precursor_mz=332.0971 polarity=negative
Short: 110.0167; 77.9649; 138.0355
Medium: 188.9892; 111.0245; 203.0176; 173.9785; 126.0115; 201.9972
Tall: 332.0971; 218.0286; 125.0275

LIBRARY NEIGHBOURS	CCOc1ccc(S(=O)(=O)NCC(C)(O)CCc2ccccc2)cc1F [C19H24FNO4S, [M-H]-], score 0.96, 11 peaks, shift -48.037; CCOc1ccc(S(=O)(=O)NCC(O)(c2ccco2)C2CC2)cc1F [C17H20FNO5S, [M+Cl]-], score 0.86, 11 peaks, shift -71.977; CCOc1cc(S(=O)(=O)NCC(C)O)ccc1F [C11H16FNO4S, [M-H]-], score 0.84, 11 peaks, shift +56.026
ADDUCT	[M-H]-
NEUTRAL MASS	333.1046
FORMULA	C14H20FNO5S
FRAGMENTS	218.0286 C11H8NO2S-
SMILES	c1c(S(=O)(=O)NCC2(O)CCOCC2)ccc(OCC)c1F
INSTRUMENT	Orbitrap ID-X
COLLISION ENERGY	NCE 20/45/60 merged
